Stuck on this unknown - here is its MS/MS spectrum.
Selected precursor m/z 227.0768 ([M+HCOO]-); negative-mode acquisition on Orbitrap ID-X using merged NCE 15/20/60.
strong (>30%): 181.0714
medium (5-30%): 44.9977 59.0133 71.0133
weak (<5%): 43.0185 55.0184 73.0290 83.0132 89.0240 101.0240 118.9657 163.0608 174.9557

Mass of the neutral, [M+HCOO]- basis: 227.0768 - 44.9982 = 182.0786 Da
Exam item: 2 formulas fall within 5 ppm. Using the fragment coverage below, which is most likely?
C6H14O6 -2.4 ppm, 85%
C5H9F3N4 +3.7 ppm, 25%
Evidence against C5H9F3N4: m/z 89.0240 is matched only by C3H5O3- from C6H14O6.
Fragment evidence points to C6H14O6; deviation -2.4 ppm, 0 rings plus double bonds.
Consistent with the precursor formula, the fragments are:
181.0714 C6H13O6-, loss of formic acid from the adduct (CH2O2)
163.0608 C6H11O5-, loss of CH4O3
101.0240 C4H5O3-, loss of C3H10O5
89.0240 C3H5O3-, loss of C4H10O5
71.0133 C3H3O2-, loss of C4H12O6
59.0133 C2H3O2-, loss of C5H12O6
NP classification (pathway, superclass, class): Carbohydrates / Saccharides
Taxonomic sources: Theonella swinhoei, Aronia melanocarpa, among others
Everything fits OC(CO)C(O)C(O)C(O)CO, a C6H14O6 molecule.
